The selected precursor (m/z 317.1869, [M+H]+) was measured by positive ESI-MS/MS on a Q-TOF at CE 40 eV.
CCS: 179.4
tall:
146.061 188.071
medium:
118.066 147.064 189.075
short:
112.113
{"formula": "C18H24N2O3", "groups": "amide, alcohol, benzene ring, pyrrolidine", "smiles": "c12ccc(C(=O)N3CCCC3(CC)CO)cc1CCN2C(C)=O"}
